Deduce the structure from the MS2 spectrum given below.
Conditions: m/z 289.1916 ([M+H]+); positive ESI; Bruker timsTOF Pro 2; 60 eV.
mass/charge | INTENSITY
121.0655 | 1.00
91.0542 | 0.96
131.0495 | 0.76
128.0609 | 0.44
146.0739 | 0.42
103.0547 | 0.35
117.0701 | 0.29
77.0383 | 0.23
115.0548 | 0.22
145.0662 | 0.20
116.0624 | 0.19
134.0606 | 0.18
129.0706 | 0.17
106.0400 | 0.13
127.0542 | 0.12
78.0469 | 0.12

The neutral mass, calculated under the [M+H]+ assumption, is 289.1916 - 1.0073 = 288.1843 Da.
With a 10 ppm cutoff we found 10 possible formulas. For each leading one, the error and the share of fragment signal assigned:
C10H24N8S -0.5 ppm, 51%
C17H24N2O2 +1.9 ppm, 90%
C10H21FN8O +7.2 ppm, 51%
Given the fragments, C17H24N2O2 is the most plausible formula (+1.9 ppm; RDBE 7).
Top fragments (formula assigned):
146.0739 C10H10O+, loss of C7H15N2O
131.0495 C9H7O+, loss of C8H18N2O
128.0609 C10H8+, loss of C7H17N2O2
121.0655 C8H9O+, loss of C9H16N2O
91.0542 C7H7+, loss of C10H18N2O2; benzyl/tropylium
Fragment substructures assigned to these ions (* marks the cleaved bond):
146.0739 *Oc1ccc(C(*)C2CC2)cc1
128.0609 *c1ccc(C(*)C2CC2)cc1
121.0655 *C(*)c1ccc(OC)cc1
The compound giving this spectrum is 1-[cyclopropyl(4-methoxyphenyl)methyl]-3-(1-methylcyclobutyl)urea, C17H24N2O2, SMILES COc1ccc(C(NC(=O)NC2(C)CCC2)C2CC2)cc1.
